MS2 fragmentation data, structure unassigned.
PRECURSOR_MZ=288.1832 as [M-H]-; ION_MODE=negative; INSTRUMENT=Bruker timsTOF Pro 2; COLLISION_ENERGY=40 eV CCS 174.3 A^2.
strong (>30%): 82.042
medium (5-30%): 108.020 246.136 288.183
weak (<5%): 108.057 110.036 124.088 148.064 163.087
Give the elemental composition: C15H23N5O
Which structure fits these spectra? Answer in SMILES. Cc1nn(C)c(C)c1C(C)C(=O)Nc1ccnn1C(C)C
Molecule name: N-[1-(propan-2-yl)-1H-pyrazol-5-yl]-2-(1,3,5-trimethyl-1H-pyrazol-4-yl)propanamide
